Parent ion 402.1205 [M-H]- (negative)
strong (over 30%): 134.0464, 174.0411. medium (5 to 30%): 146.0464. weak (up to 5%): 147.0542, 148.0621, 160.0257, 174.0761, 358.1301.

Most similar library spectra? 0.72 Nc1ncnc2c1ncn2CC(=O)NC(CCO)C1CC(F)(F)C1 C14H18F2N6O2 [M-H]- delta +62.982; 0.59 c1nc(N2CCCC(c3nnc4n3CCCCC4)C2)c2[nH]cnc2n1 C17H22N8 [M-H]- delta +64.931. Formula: C21H17N5O4. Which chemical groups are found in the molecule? carboxylic acid; carbamate; benzene ring; imidazole; pyrimidine. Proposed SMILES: O=C(O)Cn1cnc2c(NC(=O)OC(c3ccccc3)c3ccccc3)ncnc21. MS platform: Orbitrap ID-X. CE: NCE 30.
